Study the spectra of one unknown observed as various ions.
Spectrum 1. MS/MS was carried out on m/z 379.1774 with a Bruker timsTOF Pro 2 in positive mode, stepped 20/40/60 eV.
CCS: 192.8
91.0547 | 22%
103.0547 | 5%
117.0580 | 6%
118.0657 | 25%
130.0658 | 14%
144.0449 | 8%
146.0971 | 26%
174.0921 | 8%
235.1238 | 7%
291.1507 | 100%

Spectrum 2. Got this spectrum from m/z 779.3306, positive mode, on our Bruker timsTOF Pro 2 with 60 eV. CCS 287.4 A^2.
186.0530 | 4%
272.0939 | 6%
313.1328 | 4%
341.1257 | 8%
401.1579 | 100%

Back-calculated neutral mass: 378.1701 from 379.1774 as [M+H]+, 378.1707 from 779.3306 as [2M+Na]+.
Formula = C21H22N4O3
Fragments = from the [2M+Na]+ precursor, 401.1579 C21H22N4NaO3+; 186.0530 C9H9NNaO2+
Smiles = CCC(C(=O)OC)N(C(=O)c1cn(-c2cccc(C)c2)nn1)c1ccccc1
Name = methyl 2-{1-[1-(3-methylphenyl)-1H-1,2,3-triazol-4-yl]-N-phenylformamido}butanoate
